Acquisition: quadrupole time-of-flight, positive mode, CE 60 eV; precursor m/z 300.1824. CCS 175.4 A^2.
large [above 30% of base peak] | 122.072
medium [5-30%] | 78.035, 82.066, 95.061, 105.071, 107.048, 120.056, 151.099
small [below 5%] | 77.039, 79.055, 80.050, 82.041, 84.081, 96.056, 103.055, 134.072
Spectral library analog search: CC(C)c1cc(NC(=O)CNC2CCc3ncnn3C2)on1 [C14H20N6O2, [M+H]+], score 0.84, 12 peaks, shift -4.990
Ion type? [M+H]+
Suggest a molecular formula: C16H21N5O
Give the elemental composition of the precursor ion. C16H22N5O+
Major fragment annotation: 122.072 C6H8N3+, 105.071 C8H9+, 95.061 C5H7N2+, 82.066 C5H8N+, 78.035 C5H4N+
Identify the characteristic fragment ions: 77.039 = phenyl
Detected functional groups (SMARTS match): amide; tertiary amine; benzene ring; pyrrolidine
Substance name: N-[(3-methylphenyl)methyl]-2-[2-(4H-1,2,4-triazol-3-yl)pyrrolidin-1-yl]acetamide
What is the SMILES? C(NC(=O)CN1CCCC1c1nnc[nH]1)c1cccc(C)c1
